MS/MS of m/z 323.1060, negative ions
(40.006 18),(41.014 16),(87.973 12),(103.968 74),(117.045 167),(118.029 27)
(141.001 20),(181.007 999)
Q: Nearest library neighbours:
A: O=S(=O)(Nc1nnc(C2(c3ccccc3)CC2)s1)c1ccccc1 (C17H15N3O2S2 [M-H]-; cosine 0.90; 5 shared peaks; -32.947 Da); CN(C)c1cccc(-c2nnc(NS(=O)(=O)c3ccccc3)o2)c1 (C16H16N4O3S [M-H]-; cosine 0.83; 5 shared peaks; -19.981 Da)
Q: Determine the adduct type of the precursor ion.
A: [M-H]-
Q: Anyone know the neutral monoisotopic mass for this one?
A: 324.1144
Q: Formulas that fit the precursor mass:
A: C16H13FN6O (-0.7 ppm), C15H20N2O4S (-3.4 ppm), C15H26ClFS2 (-4.9 ppm); 31 CHNOPSFCl formulas within 5 ppm
Q: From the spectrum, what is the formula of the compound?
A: C15H20N2O4S
Q: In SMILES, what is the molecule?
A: CC(C)(C)CC(CC(=O)O)NS(=O)(=O)c1ccccc1C#N
Q: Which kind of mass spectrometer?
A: Orbitrap ID-X
Q: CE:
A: NCE 60
